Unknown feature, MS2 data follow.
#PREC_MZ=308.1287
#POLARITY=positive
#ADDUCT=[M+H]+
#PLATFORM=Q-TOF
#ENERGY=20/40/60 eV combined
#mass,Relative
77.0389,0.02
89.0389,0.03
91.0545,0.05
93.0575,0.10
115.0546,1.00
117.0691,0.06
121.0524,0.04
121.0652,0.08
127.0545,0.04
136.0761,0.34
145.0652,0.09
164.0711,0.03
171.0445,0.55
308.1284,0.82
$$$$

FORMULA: C19H17NO3
SMILES: COc1ccc(NC(=O)c2ccc(-c3ccccc3)o2)c(C)c1
